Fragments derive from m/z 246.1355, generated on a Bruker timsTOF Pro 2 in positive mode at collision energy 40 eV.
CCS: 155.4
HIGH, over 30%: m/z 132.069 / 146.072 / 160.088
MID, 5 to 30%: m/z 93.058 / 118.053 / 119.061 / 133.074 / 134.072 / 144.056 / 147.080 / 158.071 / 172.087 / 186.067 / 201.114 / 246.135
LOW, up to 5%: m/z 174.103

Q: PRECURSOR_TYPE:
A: [M+H]+
Q: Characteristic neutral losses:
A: CH3NO (formamide (or NH3 + CO)) to 201.114
Q: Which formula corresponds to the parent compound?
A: C12H15N5O
Q: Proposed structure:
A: Cc1cc(N2CCNC(C(N)=O)C2)c(C#N)cn1
